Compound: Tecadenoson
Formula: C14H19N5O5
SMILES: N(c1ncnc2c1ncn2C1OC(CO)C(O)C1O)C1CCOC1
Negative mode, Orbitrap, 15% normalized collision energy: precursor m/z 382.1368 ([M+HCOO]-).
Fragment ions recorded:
S above 30% of base peak: 204.089 [C9H10N5O-]	336.130 [C14H18N5O5-] | M 5-30%: 44.998	382.135
